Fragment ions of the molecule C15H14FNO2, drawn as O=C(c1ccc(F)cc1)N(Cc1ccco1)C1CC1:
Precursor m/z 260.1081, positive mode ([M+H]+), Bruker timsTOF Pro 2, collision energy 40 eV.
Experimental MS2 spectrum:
81.0335 [100]
95.0293 [20]
123.0247 [59]
CCS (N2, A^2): 153.3
